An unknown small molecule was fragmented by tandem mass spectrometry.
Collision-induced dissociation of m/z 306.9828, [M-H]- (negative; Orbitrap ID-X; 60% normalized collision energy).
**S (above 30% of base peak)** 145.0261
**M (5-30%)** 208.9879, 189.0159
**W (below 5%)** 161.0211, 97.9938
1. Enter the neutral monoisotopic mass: 307.9901
2. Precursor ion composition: C10H6F3N2O2S2-
3. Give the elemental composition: C10H7F3N2O2S2
4. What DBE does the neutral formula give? 7
5. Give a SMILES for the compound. O=S(=O)(Nc1nccs1)c1cccc(C(F)(F)F)c1
